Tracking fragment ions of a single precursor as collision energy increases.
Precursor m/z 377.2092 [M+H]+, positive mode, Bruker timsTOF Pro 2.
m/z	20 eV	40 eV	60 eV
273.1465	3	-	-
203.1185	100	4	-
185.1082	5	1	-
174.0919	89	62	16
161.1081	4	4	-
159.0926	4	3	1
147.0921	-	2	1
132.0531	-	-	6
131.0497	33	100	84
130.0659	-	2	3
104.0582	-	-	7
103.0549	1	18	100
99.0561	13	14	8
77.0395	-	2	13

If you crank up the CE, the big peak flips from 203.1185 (C12H15N2O+) to 103.0549 (C8H7+).
{"fragments": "203.1185 C12H15N2O+; 174.0919 C11H12NO+; 131.0497 C9H7O+; 103.0549 C8H7+; 99.0561 C4H7N2O+; 77.0395 C6H5+", "formula": "C21H24N6O", "smiles": "Cc1cccc(C)c1-n1nnnc1CN1CCNC(=O)CC1c1ccccc1"}
